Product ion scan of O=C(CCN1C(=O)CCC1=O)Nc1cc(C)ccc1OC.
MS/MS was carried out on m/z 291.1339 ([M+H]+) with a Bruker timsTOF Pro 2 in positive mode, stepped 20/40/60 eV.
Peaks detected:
SMALL PEAKS (up to 5%): 112.040 [C5H6NO2+]	174.092 [C11H12NO+]	273.123 [C15H17N2O3+]	291.134 [C15H19N2O4+]
MID-SIZE PEAKS (5 to 30%): 123.068 [C7H9NO+]	126.055 [C6H8NO2+]	138.092 [C8H12NO+]
BIG PEAKS (over 30%): 154.051 [C7H8NO3+]
